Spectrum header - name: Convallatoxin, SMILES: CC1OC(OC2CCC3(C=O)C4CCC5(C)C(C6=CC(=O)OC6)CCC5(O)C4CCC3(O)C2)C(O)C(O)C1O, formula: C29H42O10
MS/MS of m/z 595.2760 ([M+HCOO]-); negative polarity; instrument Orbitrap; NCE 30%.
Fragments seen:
385.2037/1.000 "C23H29O5-"
163.0614/0.403 "C6H11O5-"
59.0136/0.333 "C2H3O2-"
103.0401/0.217 "C4H7O3-"
89.0243/0.179 "C3H5O3-"
403.2142/0.178 "C23H31O6-"
101.0244/0.152 "C4H5O3-"
119.0350/0.093 "C4H7O4-"
145.0507/0.084 "C6H9O4-"
73.0293/0.068 "C3H5O2-"
71.0137/0.065 "C3H3O2-"
44.9979/0.043 "CHO2-"
549.2730/0.040 "C29H41O10-"
85.0294/0.038 "C4H5O2-"
329.1778/0.034 "C20H25O4-"
127.0403/0.028 "C6H7O3-"
